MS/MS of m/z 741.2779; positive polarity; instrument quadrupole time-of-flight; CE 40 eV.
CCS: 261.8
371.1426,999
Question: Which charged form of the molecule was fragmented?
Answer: [2M+H]+
Question: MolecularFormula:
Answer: C20H22N2O3S
Question: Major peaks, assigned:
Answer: 371.1426 C20H23N2O3S+
